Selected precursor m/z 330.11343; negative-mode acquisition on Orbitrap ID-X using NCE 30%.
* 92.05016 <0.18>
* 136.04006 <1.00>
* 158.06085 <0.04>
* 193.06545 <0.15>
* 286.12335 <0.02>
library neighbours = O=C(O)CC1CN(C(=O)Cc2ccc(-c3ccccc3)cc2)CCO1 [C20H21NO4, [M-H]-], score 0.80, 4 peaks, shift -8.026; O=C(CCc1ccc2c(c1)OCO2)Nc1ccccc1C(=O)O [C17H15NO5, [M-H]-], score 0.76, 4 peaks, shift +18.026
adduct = [M-H]-
neutral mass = 331.1208
formula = C21H17NO3
smiles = CC(=CC(=O)Nc1ccccc1C(=O)O)c1ccc2ccccc2c1
